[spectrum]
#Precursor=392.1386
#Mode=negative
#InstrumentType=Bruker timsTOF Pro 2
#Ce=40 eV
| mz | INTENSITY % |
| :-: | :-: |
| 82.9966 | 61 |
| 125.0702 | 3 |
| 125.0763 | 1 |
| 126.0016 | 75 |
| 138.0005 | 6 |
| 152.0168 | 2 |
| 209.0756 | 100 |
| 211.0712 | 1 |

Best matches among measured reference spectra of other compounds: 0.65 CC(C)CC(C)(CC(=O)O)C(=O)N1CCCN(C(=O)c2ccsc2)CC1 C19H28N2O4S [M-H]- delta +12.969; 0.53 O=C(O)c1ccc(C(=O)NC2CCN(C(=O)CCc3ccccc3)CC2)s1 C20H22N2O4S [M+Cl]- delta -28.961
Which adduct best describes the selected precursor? [M+HCOO]-
Monoisotopic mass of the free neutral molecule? 347.1416
Write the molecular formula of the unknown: C16H21N5O2S
Structural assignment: O=C(NCCn1ccnc1)N1CCCN(C(=O)c2ccsc2)CC1
Identify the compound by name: N-[2-(1H-imidazol-1-yl)ethyl]-4-(thiophene-3-carbonyl)-1,4-diazepane-1-carboxamide
